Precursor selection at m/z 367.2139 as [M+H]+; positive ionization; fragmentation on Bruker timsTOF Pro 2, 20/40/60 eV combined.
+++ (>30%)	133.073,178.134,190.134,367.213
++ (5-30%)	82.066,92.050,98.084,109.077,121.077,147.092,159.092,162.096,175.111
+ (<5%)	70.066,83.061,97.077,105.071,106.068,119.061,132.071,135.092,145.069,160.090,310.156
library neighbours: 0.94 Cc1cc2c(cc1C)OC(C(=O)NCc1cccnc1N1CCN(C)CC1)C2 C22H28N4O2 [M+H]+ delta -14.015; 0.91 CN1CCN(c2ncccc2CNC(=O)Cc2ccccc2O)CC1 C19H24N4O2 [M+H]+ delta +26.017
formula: C21H26N4O2
smiles: CN1CCN(c2ncccc2CNC(=O)C2CCc3cccc(O)c32)CC1
